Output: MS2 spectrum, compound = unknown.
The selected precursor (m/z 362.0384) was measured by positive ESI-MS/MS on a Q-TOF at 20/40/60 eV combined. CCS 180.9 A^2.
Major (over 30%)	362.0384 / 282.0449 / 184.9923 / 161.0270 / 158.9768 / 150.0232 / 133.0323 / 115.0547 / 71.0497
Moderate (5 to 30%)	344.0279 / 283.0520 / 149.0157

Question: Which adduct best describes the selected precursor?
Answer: [M+H]+
Question: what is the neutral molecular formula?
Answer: C15H17Cl2NO3S
Question: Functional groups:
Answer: amide; sulfone; benzene ring; aryl chloride
Question: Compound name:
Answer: N-[(1R,2S)-2-(2,4-dichlorophenyl)cyclopropyl]-1-methanesulfonylcyclobutane-1-carboxamide
Question: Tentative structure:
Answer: c1(Cl)ccc(C2CC2NC(=O)C2(S(C)(=O)=O)CCC2)c(Cl)c1
